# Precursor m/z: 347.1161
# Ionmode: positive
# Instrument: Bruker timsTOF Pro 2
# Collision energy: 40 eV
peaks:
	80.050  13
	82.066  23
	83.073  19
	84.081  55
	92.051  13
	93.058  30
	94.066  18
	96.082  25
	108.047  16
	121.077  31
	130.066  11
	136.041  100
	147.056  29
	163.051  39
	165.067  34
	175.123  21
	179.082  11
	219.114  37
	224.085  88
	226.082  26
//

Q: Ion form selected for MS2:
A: [M+H]+
Q: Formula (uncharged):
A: C18H19ClN2O3
Q: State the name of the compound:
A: 2-{[4-(2-chlorophenoxy)piperidin-1-yl]methyl}pyridine-3-carboxylic acid
Q: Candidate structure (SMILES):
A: C1CN(Cc2ncccc2C(=O)O)CCC1Oc1ccccc1Cl
